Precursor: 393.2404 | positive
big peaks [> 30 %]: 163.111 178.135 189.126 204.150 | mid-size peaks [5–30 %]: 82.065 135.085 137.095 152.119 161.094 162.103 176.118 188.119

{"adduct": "[M+H]+", "formula": "C22H28N6O", "fragments": "204.150 C12H18N3+; 188.119 C11H14N3+; 178.135 C10H16N3+", "smiles": "Cc1cc(C(C)C)nc(N2CCN(Cc3nc4ccccc4c(=O)n3C)CC2)n1", "instrument": "Bruker timsTOF Pro 2", "collision_energy": "60 eV", "ccs": "208.7"}
